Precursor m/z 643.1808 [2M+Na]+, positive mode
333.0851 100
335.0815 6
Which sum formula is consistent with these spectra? C15H16F2N2OS. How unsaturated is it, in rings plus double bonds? 8. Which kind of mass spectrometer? Bruker timsTOF Pro 2. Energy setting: 20 eV. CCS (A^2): 229.0.
